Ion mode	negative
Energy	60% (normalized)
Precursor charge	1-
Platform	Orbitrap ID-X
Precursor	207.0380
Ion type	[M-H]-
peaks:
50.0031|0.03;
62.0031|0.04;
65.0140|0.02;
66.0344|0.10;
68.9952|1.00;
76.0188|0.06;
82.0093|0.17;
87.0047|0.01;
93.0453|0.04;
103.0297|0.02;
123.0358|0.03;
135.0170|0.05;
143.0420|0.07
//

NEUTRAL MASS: 208.0460
FORMULA: C7H7F3N2O2
SMILES: CC(C(=O)O)n1ccc(C(F)(F)F)n1
